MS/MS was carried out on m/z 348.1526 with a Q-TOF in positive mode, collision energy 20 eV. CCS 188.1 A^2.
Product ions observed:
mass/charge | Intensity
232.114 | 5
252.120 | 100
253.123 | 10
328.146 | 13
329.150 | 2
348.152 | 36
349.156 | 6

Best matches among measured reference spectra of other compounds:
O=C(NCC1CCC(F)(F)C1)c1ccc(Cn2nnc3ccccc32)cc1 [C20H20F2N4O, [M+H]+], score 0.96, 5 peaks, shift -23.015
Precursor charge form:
[M+H]+
So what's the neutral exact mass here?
347.1445
Which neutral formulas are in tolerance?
C10H21ClF3N7O (+1.4 ppm), C18H19F2N3O2 (+2.3 ppm), C8H17F4N9O2 (+3.4 ppm), C10H18FN9O4 (-3.6 ppm), C17H27ClFNOS (-9.4 ppm); 61 CHNOPSFCl formulas within 10 ppm
So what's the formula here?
C18H19F2N3O2
Which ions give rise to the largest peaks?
328.146 C18H19FN3O2+; 252.120 C14H16F2NO+
Structure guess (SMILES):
O=C(Nc1cccc(Cn2cccnc2=O)c1)C1CCCC(F)(F)C1
